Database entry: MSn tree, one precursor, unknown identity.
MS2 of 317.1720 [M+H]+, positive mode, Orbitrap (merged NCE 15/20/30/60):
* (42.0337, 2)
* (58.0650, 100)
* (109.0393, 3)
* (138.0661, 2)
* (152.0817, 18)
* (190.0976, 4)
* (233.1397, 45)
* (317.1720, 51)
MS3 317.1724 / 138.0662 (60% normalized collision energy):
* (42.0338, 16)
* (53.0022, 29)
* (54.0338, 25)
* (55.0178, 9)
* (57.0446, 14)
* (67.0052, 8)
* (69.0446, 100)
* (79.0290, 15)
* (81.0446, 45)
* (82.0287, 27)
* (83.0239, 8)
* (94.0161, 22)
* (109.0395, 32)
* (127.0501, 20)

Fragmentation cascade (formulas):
C15H21N6O2+, minus C9H13N3O gives C6H8N3O+
Question: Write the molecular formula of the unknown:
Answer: C15H20N6O2
Question: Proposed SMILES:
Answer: COc1ccnc(N2CC3CN(Cc4nc(C)no4)CC3C2)n1
